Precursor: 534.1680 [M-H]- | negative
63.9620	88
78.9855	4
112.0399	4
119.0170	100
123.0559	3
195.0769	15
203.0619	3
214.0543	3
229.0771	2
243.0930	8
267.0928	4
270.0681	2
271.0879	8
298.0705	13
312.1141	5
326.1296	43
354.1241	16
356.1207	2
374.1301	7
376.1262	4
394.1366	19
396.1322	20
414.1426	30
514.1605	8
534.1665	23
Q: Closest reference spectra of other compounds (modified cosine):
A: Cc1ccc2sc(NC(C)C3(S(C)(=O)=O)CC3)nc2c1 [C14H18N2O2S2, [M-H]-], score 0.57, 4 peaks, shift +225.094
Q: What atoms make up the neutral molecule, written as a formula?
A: C23H29F4N3O5S
Q: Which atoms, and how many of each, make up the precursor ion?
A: C23H28F4N3O5S-
Q: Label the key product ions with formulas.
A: 514.1605 C23H27F3N3O5S-; 119.0170 C4H7O2S-; 112.0399 C5H6NO2-; 78.9855 CH3O2S-; 63.9620 O2S-
Q: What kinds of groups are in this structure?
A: amide; sulfone; ketone; secondary amine; benzene ring; trifluoromethyl; aryl fluoride
Q: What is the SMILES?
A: CCC(NC(=O)C(CS(=O)(=O)CC1CC1)NC(c1ccc(F)cc1)C(F)(F)F)C(=O)C(=O)NC1CC1
Q: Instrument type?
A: Orbitrap ID-X
Q: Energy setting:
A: merged NCE 15/20/60
